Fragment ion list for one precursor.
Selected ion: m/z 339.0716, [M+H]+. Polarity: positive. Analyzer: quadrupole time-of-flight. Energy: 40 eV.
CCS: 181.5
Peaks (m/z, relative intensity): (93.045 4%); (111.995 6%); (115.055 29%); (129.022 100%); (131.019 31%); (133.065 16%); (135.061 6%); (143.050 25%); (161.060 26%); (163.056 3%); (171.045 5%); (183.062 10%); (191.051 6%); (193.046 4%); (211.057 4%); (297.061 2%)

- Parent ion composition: C16H14ClF2N2O2+
- Any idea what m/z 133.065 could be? C9H9O+
- Best-fit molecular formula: C16H13ClF2N2O2
- RDBE: 10
- Which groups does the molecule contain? amide; benzene ring; pyridine; aryl chloride
- Which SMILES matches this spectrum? O=C(Nc1ncccc1Cl)C1CC1c1ccc(OC(F)F)cc1
- Structure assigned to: rac-(1R,2R)-N-(3-chloropyridin-2-yl)-2-[4-(difluoromethoxy)phenyl]cyclopropane-1-carboxamide
